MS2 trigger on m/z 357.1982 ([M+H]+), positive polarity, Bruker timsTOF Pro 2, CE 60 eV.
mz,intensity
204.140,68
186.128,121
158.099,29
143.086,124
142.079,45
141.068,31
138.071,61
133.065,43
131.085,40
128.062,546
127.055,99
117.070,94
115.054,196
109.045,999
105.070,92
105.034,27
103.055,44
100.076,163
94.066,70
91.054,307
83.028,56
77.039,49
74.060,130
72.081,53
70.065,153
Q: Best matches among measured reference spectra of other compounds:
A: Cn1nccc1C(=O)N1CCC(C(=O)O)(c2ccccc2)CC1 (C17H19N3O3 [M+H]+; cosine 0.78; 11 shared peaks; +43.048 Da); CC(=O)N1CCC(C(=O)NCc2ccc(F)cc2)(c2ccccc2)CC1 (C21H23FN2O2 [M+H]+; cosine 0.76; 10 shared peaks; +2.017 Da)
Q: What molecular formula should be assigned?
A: C21H25FN2O2
Q: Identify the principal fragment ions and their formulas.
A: 128.062 C10H8+, 109.045 C7H6F+, 91.054 C7H7+
Q: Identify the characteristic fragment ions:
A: 109.045 = fluorobenzyl; 91.054 = benzyl/tropylium
Q: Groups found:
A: amide, alcohol, tertiary amine, benzene ring, piperidine, aryl fluoride
Q: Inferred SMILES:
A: O=C(CN1CCC(c2ccccc2)C(CO)C1)NCc1ccccc1F
